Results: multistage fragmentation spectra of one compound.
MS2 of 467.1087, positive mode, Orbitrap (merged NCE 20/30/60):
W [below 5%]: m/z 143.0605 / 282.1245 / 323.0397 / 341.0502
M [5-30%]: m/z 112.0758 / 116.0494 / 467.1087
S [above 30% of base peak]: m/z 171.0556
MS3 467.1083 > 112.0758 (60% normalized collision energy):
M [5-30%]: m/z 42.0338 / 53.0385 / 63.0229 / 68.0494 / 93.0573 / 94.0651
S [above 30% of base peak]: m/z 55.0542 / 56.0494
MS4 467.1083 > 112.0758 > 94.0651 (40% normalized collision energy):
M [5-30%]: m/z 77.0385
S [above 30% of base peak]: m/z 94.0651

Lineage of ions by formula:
C23H24BrN4O2+ -(C17H14BrN3O)-> C6H10NO+ -(H2O)-> C6H8N+
Precursor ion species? [M+H]+
So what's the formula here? C23H23BrN4O2
Any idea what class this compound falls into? Organoheterocyclic compounds > Piperidines > N-acylpiperidines
Identify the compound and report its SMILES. Cc1cc(Br)ccc1NC(=O)C1CCN(C(=O)c2cccn2-c2cccnc2)CC1
State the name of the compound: N-(4-BROMO-2-METHYLPHENYL)-1-[1-(PYRIDIN-3-YL)-1H-PYRROLE-2-CARBONYL]PIPERIDINE-4-CARBOXAMIDE
